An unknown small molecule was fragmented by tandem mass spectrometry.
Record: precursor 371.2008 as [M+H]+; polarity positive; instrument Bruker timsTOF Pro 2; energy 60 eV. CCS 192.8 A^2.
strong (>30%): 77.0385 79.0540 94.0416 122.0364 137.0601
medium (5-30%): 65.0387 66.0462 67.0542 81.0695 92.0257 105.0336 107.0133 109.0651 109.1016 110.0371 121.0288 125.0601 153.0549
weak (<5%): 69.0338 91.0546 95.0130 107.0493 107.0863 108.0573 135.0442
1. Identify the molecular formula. C18H30N2O4S
2. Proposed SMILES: COc1ccc(S(=O)(=O)NCC2(N(C)C)CCCC(C)C2)cc1OC
